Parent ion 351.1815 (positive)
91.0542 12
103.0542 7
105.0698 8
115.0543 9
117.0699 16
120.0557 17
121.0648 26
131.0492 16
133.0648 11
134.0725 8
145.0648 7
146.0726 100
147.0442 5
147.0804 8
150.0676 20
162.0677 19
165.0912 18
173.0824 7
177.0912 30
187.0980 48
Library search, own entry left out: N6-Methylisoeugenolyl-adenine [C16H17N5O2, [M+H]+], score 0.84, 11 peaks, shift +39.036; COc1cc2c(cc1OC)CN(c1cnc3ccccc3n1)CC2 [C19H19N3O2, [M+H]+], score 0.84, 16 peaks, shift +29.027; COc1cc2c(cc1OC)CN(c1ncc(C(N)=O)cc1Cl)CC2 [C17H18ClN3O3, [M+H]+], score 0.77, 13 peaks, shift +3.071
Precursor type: [M+H]+
Candidate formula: C20H22N4O2
Assign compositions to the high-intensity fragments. 187.0980 C10H11N4+, 177.0912 C11H13O2+, 165.0912 C10H13O2+, 162.0677 C10H10O2+, 150.0676 C9H10O2+, 146.0726 C10H10O+, 121.0648 C8H9O+, 120.0557 C6H6N3+
List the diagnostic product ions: 121.0648 = methoxybenzyl; 91.0542 = benzyl/tropylium
Output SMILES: COc1cc2c(cc1OC)CN(c1nccn3nc(C4CC4)cc13)CC2
MS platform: Orbitrap ID-X
Energy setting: NCE 60%
